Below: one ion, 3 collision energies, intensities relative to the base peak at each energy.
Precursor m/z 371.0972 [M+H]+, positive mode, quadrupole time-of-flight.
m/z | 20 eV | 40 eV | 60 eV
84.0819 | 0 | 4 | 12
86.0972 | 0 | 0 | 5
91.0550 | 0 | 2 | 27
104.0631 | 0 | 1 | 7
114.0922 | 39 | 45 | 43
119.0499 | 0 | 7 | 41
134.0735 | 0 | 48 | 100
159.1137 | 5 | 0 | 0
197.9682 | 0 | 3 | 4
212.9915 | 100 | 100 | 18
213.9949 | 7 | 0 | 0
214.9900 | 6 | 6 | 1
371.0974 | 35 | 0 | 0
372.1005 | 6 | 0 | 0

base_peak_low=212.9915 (C9H10BrO+); base_peak_high=134.0735 (C9H10O+)
1. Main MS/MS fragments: 212.9915 C9H10BrO+; 134.0735 C9H10O+; 114.0922 C6H12NO+; 91.0550 C7H7+; 84.0819 C5H10N+
2. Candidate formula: C16H23BrN2O3
3. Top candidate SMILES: CCN1CCOCC1C(=O)NC(C)c1ccc(OC)c(Br)c1
